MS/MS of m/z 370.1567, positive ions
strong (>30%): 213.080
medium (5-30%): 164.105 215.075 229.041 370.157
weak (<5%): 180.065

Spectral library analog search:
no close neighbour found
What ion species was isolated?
[M+Na]+
Formulas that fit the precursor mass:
C18H25N3O2S (+2.1 ppm), C11H25F3N5O2P (-6.7 ppm), C13H23F2N7S (-8.3 ppm), C15H21N7O3 (-9.0 ppm), C23H25NS (-9.5 ppm); 51 CHNOPSFCl formulas within 10 ppm
What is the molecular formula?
C18H25N3O2S
For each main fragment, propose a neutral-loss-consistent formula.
229.041 C10H10N2NaOS+; 213.080 C8H16NNaO2S+; 164.105 C8H15NNaO+
Unsaturation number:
8
Does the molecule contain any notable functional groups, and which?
amide, benzene ring, pyrazole
Structure, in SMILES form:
CCC(C)(C)NC(=O)C(C)S(=O)Cc1ccc(-n2cccn2)cc1
MS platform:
Bruker timsTOF Pro 2
Collision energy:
20 eV
Collision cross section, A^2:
191.2
